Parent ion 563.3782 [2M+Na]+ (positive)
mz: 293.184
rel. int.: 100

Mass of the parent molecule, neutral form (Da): 270.1943
Predicted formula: C14H26N2O3
Which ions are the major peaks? 293.184 C14H26N2NaO3+
Which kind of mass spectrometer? Bruker timsTOF Pro 2
Energy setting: 20/40/60 eV combined
CCS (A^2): 236.1
